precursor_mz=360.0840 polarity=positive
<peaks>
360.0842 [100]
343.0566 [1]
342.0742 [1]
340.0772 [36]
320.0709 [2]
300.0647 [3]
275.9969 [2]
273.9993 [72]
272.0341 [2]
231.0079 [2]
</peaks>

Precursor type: [M+H]+. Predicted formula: C14H13ClF3N5O. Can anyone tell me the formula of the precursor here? C14H14ClF3N5O+. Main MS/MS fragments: 340.0772 C14H13ClF2N5O+; 273.9993 C10H4ClF3N3O+. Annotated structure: NC1CCN(C(=O)c2cnn(-c3ncccc3Cl)c2C(F)(F)F)C1. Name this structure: (3R)-1-[1-(3-chloropyridin-2-yl)-5-(trifluoromethyl)-1H-pyrazole-4-carbonyl]pyrrolidin-3-amine. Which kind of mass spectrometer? Bruker timsTOF Pro 2. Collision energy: 20 eV. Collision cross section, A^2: 172.6.
